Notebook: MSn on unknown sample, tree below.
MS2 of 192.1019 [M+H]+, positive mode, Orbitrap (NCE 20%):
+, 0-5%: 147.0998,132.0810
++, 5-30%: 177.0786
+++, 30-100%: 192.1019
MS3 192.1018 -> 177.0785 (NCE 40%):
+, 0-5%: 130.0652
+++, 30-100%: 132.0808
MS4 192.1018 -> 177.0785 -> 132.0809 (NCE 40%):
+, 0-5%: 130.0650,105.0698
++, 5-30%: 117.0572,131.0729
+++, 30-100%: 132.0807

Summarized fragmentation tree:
C11H14NO2+ -(CH3)-> C10H11NO2+ -(CHO2)-> C9H10N+
Give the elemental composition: C11H13NO2
Identify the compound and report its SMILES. CN1CCc2cc(CC(=O)O)ccc21
